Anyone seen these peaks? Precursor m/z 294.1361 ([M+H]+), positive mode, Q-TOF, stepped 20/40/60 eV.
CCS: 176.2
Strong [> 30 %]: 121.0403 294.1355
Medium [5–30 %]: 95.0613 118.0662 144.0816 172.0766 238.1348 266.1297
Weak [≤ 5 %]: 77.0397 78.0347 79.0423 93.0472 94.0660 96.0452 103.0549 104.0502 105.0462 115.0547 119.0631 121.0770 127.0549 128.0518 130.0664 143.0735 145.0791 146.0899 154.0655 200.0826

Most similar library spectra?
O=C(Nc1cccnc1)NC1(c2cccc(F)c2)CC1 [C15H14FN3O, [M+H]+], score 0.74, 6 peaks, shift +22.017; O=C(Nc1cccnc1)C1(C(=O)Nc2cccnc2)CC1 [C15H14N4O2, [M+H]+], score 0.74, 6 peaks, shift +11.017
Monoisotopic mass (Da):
293.1277
Determine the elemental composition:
C16H15N5O
What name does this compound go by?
2-(5-methyl-1-phenyl-1H-1,2,3-triazol-4-yl)-N-(pyridin-4-yl)acetamide
Translate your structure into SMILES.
Cc1c(CC(=O)Nc2ccncc2)nnn1-c1ccccc1
